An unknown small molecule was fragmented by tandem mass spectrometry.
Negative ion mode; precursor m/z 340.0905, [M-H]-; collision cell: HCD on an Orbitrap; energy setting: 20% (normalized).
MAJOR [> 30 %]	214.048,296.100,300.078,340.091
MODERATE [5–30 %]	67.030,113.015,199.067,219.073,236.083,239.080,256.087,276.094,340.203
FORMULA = C15H14F3N3O3
SMILES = n1(CC(=O)N(C)Cc2ccccc2C(F)(F)F)cc(C(=O)O)cn1
